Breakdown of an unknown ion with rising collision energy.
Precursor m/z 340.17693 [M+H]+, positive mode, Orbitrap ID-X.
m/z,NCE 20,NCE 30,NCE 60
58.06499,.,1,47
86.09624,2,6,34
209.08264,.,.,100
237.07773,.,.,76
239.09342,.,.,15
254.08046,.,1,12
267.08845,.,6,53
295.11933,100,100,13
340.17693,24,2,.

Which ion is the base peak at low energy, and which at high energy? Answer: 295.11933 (C16H15N4O2+) and 209.08264 (C12H9N4+), respectively.
- Base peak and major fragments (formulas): 295.11933 C16H15N4O2+; 267.08845 C14H11N4O2+; 254.08046 C13H10N4O2+; 239.09342 C13H11N4O+; 237.07773 C13H9N4O+; 209.08264 C12H9N4+; 86.09624 C5H12N+; 58.06499 C3H8N+
- Formula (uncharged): C18H21N5O2
- Superclass/class: Pyrazolo1,5-apyrimidines
- SMILES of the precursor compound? CN(C)CCCNc1ccn2ncc(-c3ccc4c(c3)OCO4)c2n1
- Exam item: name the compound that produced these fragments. RET-IN-3
